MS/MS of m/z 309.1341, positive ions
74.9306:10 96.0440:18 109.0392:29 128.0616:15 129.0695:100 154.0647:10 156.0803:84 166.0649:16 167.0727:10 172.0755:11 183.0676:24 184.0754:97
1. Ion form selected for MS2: [M+H]+
2. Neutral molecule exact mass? 308.1273
3. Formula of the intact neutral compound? C17H16N4O2
4. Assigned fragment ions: 184.0754 C12H10NO+, 156.0803 C11H10N+, 109.0392 C5H5N2O+
5. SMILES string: Cn1nccc1C(=O)NCc1cccnc1Oc1ccccc1
6. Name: 1-METHYL-N-[(2-PHENOXYPYRIDIN-3-YL)METHYL]-1H-PYRAZOLE-5-CARBOXAMIDE
7. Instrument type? Orbitrap ID-X
8. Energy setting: NCE 60
